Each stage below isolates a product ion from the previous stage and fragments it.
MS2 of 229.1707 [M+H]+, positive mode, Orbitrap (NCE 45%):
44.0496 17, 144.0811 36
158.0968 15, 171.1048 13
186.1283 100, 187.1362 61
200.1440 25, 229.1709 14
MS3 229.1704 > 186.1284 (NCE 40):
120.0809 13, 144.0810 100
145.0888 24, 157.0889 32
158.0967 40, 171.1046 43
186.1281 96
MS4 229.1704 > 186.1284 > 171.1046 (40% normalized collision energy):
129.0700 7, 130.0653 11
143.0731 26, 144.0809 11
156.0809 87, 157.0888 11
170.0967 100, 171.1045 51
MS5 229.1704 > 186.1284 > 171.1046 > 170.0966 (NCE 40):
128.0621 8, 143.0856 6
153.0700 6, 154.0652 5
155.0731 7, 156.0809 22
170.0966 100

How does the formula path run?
C15H21N2+ -(C2H5N)-> C13H16N+ -(CH3)-> C12H13N+ -(H)-> C12H12N+
Based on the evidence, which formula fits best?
C15H20N2
Predicted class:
Organoheterocyclic compounds > Benzodiazepines > 1,4-benzodiazepines
Annotated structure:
c1cc2c3c(c1)C1CCCC1CN3CCNC2
Exam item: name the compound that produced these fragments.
Vabicaserin
